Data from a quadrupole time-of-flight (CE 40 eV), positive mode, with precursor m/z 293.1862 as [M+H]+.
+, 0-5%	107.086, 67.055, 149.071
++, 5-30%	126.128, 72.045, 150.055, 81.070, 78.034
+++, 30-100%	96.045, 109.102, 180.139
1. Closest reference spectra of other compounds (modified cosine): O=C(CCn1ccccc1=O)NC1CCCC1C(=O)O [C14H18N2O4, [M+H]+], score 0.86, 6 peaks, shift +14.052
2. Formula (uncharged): C16H24N2O3
3. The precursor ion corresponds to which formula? C16H25N2O3+
4. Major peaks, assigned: 180.139 C11H18NO+; 150.055 C8H8NO2+; 126.128 C8H16N+; 109.102 C8H13+; 96.045 C5H6NO+; 81.070 C6H9+; 78.034 C5H4N+; 72.045 C3H6NO+
5. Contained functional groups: amide, alcohol, pyridine
6. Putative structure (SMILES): CC1(C)CCCC1(CO)NC(=O)CCn1ccccc1=O
